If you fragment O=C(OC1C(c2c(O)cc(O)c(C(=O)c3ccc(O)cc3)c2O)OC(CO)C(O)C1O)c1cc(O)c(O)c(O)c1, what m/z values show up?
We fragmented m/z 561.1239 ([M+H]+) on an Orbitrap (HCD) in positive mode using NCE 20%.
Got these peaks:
+++, > 30 %:
153.0185 271.0607 315.0719
++, 5–30 %:
247.0605 289.0714 313.0714 391.1037
+, ≤ 5 %:
195.0293
